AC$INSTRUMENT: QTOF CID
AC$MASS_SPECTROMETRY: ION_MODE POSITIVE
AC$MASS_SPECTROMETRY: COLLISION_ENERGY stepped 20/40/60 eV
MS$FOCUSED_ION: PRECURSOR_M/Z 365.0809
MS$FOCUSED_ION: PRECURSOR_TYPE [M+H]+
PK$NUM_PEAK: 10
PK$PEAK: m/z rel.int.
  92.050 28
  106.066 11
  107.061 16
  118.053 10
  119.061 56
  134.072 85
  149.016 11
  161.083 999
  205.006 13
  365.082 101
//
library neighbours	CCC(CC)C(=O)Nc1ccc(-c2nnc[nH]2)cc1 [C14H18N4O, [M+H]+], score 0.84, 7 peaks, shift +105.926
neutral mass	364.0727
formula	C19H13ClN4O2
rdbe	15
smiles	O=C(Nc1cccc(-c2nnc[nH]2)c1)c1cc(Cl)c2ccccc2c1O
